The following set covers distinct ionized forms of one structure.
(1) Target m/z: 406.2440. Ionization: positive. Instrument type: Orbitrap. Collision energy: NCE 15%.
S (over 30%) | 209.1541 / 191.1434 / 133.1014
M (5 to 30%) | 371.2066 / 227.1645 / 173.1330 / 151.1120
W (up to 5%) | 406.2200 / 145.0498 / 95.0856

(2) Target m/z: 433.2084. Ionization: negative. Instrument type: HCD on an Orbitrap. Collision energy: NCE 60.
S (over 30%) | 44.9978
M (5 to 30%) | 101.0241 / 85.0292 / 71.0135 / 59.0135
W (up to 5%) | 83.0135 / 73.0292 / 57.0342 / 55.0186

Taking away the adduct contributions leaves 388.2102 from 406.2440 as [M+NH4]+; 388.2102 from 433.2084 as [M+HCOO]-.
- Formula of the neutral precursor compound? C19H32O8
- Assigned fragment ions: from the [M+NH4]+ precursor, 371.2066 C19H31O7+, 209.1541 C13H21O2+, 191.1434 C13H19O+, 173.1330 C13H17+, 133.1014 C10H13+
- Chemical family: Prenol lipids / Terpene glycosides
- Inferred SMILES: CC1(C)CC(O)C(OC2OC(CO)C(O)C(O)C2O)C(C)=C1CCC(C)=O
